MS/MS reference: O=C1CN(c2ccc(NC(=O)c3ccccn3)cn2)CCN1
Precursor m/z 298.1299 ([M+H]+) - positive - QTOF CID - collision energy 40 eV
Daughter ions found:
Big peaks: 80.050 [C5H6N+]; 162.067 [C8H8N3O+]; 241.109 [C13H13N4O+]
Mid-size peaks: 136.051 [C6H6N3O+]; 148.051 [C7H6N3O+]; 160.051 [C8H6N3O+]; 215.094 [C11H11N4O+]; 227.093 [C12H11N4O+]; 239.093 [C13H11N4O+]
Small peaks: 78.034 [C5H4N+]; 197.082 [C11H9N4+]; 270.136 [C14H16N5O+]
